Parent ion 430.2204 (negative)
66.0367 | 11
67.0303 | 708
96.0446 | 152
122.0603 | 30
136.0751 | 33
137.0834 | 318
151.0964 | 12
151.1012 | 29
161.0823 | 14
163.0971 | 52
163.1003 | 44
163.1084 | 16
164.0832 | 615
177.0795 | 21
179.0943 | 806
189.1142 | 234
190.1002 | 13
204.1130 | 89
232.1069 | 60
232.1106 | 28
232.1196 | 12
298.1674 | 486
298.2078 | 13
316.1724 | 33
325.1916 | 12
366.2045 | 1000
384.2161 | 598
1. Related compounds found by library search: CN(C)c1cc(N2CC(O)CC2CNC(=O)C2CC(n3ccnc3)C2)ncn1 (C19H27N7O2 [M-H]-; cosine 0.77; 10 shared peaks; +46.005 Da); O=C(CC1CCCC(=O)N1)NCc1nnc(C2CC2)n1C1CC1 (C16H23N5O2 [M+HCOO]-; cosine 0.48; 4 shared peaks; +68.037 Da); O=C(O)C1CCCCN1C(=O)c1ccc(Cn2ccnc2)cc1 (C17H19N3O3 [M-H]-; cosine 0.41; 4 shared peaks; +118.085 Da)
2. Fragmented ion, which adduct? [M+HCOO]-
3. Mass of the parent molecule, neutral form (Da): 385.2226
4. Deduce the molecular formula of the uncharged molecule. C19H27N7O2
5. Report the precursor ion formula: C20H28N7O4-
6. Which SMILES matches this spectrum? CN(C)c1cc(N2CC(O)CC2CNC(=O)C2CC(n3cccn3)C2)ncn1
7. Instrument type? Bruker timsTOF Pro 2
8. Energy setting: 40 eV
9. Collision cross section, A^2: 207.7
